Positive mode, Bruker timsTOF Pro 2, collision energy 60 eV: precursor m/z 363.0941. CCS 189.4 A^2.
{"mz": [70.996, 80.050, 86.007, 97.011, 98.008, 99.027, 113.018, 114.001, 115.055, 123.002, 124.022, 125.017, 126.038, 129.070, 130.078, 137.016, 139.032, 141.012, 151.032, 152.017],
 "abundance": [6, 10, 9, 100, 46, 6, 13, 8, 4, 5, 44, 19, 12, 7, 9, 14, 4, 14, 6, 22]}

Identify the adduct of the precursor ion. [M+H]+
Molecular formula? C18H19ClN2O2S
In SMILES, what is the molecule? O=C(NC1(c2ccc(Cl)cc2)CCOCC1)c1scnc1C1CC1
